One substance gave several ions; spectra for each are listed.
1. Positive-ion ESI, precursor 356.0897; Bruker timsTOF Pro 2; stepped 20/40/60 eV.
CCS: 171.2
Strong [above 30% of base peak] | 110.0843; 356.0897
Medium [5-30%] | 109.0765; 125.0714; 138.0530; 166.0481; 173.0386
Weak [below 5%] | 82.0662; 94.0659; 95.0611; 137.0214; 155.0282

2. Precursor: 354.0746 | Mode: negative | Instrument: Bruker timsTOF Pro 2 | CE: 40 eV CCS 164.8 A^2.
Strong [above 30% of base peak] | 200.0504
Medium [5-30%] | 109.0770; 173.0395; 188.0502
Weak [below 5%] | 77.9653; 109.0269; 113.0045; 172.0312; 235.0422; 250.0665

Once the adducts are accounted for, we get 355.0824 from 356.0897 as [M+H]+; 355.0819 from 354.0746 as [M-H]-.
{"formula": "C12H16F3N3O4S", "fragments": "from the [M-H]- precursor, 200.0504 C7H10N3O2S-; 188.0502 C6H10N3O2S-; 173.0395 C6H9N2O2S-; 109.0770 C6H9N2-", "smiles": "c1(S(=O)(=O)N2CC(C(=O)O)C(C(F)(F)F)C2)c(C)nn(C)c1C"}
